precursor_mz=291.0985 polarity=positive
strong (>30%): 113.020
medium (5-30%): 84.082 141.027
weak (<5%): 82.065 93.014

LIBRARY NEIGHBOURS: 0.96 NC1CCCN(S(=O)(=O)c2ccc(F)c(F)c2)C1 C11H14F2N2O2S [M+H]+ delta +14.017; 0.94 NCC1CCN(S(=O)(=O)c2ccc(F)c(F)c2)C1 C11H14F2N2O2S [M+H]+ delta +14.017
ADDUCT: [M+H]+
CANDIDATE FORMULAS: C10H21F2O3PS (-1.7 ppm), C12H19O6P (-2.4 ppm), C10H10F4N6 (+3.2 ppm), C12H16F2N2O2S (+4.0 ppm), C17H16F2S (-9.8 ppm); 45 CHNOPSFCl formulas within 10 ppm
FORMULA: C12H16F2N2O2S
FRAGMENTS: 113.020 C6H3F2+; 84.082 C5H10N+
DIAGNOSTIC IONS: 84.082 = tetrahydropyridinium (piperidine type)
SMILES: NCC1CCCCN1S(=O)(=O)c1cc(F)cc(F)c1
NAME: 1-[1-(3,5-difluorobenzenesulfonyl)piperidin-2-yl]methanamine
INSTRUMENT: Bruker timsTOF Pro 2
COLLISION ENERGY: 60 eV
CCS: 165.2
